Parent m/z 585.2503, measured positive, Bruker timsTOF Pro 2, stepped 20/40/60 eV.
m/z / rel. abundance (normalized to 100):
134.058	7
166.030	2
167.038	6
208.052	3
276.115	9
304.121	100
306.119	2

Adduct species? [2M+Na]+
Which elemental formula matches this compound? C12H19N5OS
What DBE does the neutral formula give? 6
Deduced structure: O=C1NCCCCC1Sc1nnnn1C1CCCC1
